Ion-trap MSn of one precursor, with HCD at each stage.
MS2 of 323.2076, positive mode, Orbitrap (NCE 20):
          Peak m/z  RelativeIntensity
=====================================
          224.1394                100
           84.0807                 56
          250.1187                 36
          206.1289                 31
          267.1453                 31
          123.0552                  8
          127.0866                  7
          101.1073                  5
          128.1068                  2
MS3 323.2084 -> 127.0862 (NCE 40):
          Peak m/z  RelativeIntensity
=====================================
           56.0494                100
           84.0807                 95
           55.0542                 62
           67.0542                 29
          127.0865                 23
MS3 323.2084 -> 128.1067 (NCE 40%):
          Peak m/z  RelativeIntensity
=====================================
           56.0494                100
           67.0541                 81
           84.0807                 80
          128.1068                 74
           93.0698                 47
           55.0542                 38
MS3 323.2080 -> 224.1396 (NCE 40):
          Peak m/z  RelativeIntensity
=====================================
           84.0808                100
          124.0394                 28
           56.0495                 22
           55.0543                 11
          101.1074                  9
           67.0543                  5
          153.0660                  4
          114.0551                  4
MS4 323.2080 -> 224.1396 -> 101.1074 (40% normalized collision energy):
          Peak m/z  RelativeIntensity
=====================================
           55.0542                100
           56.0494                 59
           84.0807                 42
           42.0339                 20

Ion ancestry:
C16H27N4O3+ -(C10H16N2O2)-> C6H11N2O+
C16H27N4O3+ -(C9H13N3O2)-> C7H14NO+
C16H27N4O3+ -(C5H9NO)-> C11H18N3O2+ -(C6H5NO2)-> C5H13N2+
Q: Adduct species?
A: [M+H]+
Q: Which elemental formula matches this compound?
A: C16H26N4O3
Q: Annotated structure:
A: Cc1cc(CC(=O)NC2CCN(C(=O)NC(C)(C)C)CC2)no1
